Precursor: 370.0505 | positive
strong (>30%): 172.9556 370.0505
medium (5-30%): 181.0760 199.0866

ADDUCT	[M+H]+
NEUTRAL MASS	369.0436
CANDIDATE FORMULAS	C19H13Cl2N3O (-0.9 ppm), C14H9F6NO4 (-1.0 ppm), C10H15ClF3NO8 (-1.6 ppm), C12H14F2NO8P (+1.9 ppm), C13H11N3O10 (-3.3 ppm); 77 CHNOPSFCl formulas within 5 ppm
FORMULA	C19H13Cl2N3O
SMILES	O=C(NN=C(c1ccccc1)c1cccnc1)c1ccc(Cl)cc1Cl
INSTRUMENT	Orbitrap ID-X
COLLISION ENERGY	NCE 20
